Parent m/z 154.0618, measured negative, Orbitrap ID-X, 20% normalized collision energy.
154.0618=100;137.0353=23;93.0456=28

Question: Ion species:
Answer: [M-H]-
Question: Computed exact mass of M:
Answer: 155.0695
Question: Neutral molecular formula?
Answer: C6H9N3O2
Question: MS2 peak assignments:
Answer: 137.0353 C6H5N2O2-, 93.0456 C5H5N2-
Question: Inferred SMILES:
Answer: NC(Cc1cnc[nH]1)C(=O)O
Question: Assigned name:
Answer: L-histidine
